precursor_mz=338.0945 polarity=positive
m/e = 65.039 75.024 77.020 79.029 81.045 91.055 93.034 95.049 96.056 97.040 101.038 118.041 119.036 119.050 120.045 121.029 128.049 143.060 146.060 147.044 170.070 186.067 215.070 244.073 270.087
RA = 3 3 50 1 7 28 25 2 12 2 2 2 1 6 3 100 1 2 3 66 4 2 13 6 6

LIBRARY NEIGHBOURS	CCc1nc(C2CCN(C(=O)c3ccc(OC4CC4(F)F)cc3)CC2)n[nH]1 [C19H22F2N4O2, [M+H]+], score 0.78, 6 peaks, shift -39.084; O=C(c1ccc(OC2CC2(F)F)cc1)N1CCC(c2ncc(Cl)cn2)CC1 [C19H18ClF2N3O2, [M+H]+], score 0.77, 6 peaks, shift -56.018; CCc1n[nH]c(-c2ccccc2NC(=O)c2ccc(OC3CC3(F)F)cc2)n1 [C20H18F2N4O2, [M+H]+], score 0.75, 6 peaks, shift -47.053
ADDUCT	[M+H]+
FORMULA	C15H13F2N3O4
SMILES	O=C(O)Cn1ccc(NC(=O)c2ccc(OC3CC3(F)F)cc2)n1
INSTRUMENT	Bruker timsTOF Pro 2
COLLISION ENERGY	60 eV
CCS	182.6
